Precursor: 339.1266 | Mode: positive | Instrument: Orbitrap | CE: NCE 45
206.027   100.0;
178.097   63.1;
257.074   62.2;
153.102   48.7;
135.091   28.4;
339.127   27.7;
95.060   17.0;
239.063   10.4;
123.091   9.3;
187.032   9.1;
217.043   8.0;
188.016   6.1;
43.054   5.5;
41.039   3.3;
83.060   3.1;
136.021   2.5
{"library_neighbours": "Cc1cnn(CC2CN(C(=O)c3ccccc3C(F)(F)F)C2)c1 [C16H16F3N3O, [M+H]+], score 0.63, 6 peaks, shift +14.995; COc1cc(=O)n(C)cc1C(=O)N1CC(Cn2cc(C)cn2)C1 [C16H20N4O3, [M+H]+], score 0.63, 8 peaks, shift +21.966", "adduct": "[M+H]+", "candidate_formulas": "C16H20FN2O3P (-0.7 ppm), C15H16F2N4O3 (+0.8 ppm), C11H15FN10S (+2.2 ppm), C18H18N4OS (-2.4 ppm), C9H17F2N8O2P (+3.9 ppm); 36 CHNOPSFCl formulas within 5 ppm", "formula": "C18H18N4OS", "rdbe": "12", "smiles": "Cc1cnn(CC2CN(C(=O)c3csc(-c4ccccc4)n3)C2)c1", "name": "4-{3-[(4-methyl-1H-pyrazol-1-yl)methyl]azetidine-1-carbonyl}-2-phenyl-1,3-thiazole"}
